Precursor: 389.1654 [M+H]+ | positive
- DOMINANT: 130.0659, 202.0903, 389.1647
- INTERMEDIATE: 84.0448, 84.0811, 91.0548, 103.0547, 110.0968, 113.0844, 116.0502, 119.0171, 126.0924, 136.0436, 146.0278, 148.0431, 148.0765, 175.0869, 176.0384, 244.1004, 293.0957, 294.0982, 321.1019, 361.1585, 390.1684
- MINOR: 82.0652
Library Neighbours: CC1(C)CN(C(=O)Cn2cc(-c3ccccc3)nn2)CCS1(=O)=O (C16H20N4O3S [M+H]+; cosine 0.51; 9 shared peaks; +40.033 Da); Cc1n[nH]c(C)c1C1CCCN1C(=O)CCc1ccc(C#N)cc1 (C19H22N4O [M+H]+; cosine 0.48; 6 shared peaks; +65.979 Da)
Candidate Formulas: C11H23ClF6N6 (+1.1 ppm), C19H24N4O3S (+3.1 ppm), C14H28ClF2N4O2P (-6.5 ppm); 110 CHNOPSFCl formulas within 10 ppm
Formula: C19H24N4O3S
Fragments: 202.0903 C9H16NO2S+, 136.0436 C4H10NO2S+, 119.0171 C4H7O2S+
Groups: amide; sulfone; benzene ring
Name: N-cyclopentyl-N-(1,1-dioxo-1lambda6-thiolan-3-yl)-2-(4-phenyl-1H-1,2,3-triazol-1-yl)acetamide
Smiles: O=C(Cn1cc(-c2ccccc2)nn1)N(C1CCCC1)C1CCS(=O)(=O)C1
Instrument: Bruker timsTOF Pro 2
Collision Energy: 20/40/60 eV combined
Ccs: 201.0
